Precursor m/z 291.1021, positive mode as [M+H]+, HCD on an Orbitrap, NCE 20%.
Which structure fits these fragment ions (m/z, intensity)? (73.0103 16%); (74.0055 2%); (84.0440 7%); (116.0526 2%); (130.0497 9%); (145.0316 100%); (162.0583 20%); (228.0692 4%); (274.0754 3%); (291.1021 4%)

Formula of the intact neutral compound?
C11H18N2O5S
Annotated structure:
C=CCSCC(NC(=O)CCC(N)C(=O)O)C(=O)O
Which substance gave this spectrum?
gamma-Glutamyl-S-allylcysteine
